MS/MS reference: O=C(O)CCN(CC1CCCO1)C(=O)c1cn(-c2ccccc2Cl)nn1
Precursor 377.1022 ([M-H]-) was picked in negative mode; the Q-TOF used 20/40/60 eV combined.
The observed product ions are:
BEGIN PEAKS
m/z 112.0402 | relInt 5 | ann C5H6NO2-
m/z 150.0112 | relInt 13
m/z 172.0977 | relInt 16 | ann C8H14NO3-
m/z 196.0977 | relInt 100
m/z 277.0740 | relInt 2 | ann C15H9N4O2-
m/z 305.1059 | relInt 4
END PEAKS
CCS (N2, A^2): 198.4
